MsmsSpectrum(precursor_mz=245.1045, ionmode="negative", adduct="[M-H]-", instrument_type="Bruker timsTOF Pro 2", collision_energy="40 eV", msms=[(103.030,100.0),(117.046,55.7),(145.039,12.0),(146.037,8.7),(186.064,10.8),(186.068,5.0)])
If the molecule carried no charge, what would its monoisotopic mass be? 246.1117. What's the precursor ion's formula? C12H13N4O2-. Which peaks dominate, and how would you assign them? 186.068 C10H8N3O-, 146.037 C7H4N3O-, 103.030 C6H3N2-. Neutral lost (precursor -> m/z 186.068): C2H5NO. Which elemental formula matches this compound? C12H14N4O2. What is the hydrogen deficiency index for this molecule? 8. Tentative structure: CC(C)(CC(N)=O)NC(=O)c1ccc(C#N)cn1.
